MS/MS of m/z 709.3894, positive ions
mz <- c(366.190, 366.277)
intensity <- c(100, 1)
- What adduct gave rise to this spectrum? [2M+Na]+
- Provide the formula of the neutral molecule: C18H25N5O2
- Instrument: Bruker timsTOF Pro 2
- Which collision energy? 20 eV
- CCS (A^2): 265.9
